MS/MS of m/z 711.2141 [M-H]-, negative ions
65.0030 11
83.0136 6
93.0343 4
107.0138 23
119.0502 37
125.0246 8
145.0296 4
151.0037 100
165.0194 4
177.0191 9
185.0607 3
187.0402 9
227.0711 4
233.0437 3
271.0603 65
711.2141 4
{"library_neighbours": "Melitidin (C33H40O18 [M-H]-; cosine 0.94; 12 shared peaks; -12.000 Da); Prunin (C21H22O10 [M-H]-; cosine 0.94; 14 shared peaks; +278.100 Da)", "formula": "C32H40O18", "fragments": "271.0603 C15H11O5-; 151.0037 C7H3O4-; 119.0502 C8H7O-; 107.0138 C6H3O2-; 65.0030 C4HO-", "np_class": "Shikimates and Phenylpropanoids; Flavonoids", "groups": "ketone; phenol; alcohol; glycoside; benzene ring", "smiles": "CC1OC(OC2C(Oc3cc(O)c4c(c3)OC(c3ccc(O)cc3)CC4=O)OC(COC3OCC(O)C(O)C3O)C(O)C2O)C(O)C(O)C1O", "name": "Theaflavanoside II", "instrument": "Orbitrap ID-X", "collision_energy": "merged NCE 20/45/60"}
